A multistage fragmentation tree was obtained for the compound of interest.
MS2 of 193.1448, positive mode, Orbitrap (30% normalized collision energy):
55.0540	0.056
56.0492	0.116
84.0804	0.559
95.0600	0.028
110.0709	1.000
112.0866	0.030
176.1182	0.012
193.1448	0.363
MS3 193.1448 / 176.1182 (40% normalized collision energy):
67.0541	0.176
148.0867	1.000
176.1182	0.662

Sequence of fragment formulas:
C10H17N4+, minus H3N gives C10H14N3+
Adduct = [M+H]+
Formula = C10H16N4
Smiles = C1CC(Nc2cc(C)ncn2)CCN1
Name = 6-methyl-N-(piperidin-4-yl)pyrimidin-4-amine
